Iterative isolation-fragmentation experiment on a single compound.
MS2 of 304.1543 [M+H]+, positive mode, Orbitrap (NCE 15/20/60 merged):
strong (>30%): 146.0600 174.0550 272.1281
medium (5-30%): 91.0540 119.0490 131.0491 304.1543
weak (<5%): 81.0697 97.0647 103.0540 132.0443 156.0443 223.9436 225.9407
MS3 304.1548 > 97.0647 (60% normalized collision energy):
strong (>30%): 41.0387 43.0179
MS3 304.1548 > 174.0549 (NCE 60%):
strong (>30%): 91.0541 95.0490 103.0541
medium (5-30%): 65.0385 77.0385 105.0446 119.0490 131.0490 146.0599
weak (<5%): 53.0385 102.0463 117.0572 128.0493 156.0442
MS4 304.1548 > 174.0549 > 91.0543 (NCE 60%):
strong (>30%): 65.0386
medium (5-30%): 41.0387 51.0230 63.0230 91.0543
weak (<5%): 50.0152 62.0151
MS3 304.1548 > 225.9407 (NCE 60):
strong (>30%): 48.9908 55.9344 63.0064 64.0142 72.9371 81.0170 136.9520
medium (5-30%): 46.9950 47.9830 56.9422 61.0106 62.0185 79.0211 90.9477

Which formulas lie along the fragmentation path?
C17H22NO4+ -(C11H13NO3)-> C6H9O+
C17H22NO4+ -(C7H14O2)-> C10H8NO2+ -(C3HNO2)-> C7H7+
Proposed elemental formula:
C17H21NO4
Give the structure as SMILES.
COCc1c(C(=O)NC2(C)CCOCC2)oc2ccccc12
Library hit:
3-(methoxymethyl)-N-(4-methyloxan-4-yl)-1-benzofuran-2-carboxamide
